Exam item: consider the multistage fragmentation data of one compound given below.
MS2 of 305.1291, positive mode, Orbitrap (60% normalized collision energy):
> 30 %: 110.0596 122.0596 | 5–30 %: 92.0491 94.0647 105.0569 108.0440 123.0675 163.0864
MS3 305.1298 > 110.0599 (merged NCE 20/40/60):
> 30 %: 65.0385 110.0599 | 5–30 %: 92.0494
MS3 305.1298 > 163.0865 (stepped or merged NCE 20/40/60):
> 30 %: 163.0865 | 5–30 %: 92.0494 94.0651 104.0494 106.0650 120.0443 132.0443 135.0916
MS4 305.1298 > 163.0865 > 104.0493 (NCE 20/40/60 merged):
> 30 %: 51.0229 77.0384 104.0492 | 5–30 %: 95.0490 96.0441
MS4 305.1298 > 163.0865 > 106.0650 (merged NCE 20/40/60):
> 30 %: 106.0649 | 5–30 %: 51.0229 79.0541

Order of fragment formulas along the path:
C16H18FN2O3+ -(C10H10FNO2)-> C6H8NO+
C16H18FN2O3+ -(C7H7FO2)-> C9H11N2O+ -(C2H5NO)-> C7H6N+
C16H18FN2O3+ -(C7H7FO2)-> C9H11N2O+ -(C2H3NO)-> C7H8N+
1. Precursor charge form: [M+H]+
2. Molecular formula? C16H17FN2O3
3. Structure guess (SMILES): COc1ncccc1CN(C)C(=O)COc1ccc(F)cc1
4. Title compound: 2-(4-FLUOROPHENOXY)-N-[(2-METHOXYPYRIDIN-3-YL)METHYL]-N-METHYLACETAMIDE
